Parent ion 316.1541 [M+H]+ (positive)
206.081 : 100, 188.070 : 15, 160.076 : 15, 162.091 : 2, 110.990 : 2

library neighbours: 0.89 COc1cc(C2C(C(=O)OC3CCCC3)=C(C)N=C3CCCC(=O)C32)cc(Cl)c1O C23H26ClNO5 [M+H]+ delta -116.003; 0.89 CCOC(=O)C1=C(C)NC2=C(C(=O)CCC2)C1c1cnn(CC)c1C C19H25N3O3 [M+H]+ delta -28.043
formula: C18H21NO4
precursor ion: C18H22NO4+
fragments: 206.081 C11H12NO3+, 188.070 C11H10NO2+, 160.076 C10H10NO+
groups: ester, ketone, furan
smiles: CC1=C(C(=O)OC(C)C)C(c2ccco2)C2=C(CCCC2=O)N1
instrument: Orbitrap ID-X
collision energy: NCE 60
